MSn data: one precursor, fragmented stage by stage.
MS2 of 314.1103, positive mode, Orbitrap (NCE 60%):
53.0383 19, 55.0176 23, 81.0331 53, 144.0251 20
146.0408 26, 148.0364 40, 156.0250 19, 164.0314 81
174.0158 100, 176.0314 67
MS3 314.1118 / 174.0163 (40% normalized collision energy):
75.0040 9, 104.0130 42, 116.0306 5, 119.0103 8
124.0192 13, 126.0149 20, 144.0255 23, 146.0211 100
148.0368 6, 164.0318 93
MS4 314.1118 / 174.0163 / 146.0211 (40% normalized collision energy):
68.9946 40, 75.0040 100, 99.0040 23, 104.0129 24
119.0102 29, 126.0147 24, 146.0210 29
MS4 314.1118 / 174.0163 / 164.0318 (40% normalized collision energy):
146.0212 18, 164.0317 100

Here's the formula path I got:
C14H15F3N3O2+, minus C7H12N2O gives C7H3F3NO+, minus CO gives C6H3F3N+
adduct: [M+H]+
formula: C14H14F3N3O2
smiles: O=C1CC2(CCN(C(=O)c3cncc(C(F)(F)F)c3)C2)CN1
